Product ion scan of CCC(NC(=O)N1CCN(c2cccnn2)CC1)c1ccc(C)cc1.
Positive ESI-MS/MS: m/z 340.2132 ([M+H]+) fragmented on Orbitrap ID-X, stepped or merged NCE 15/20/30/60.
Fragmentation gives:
strong (>30%): 208.1193 165.1134 133.1011 122.0709 105.0695
medium (5-30%): 340.2129 148.0866
weak (<5%): 191.0926 163.0612 143.1542 120.0553 96.0553 95.0600 70.0648
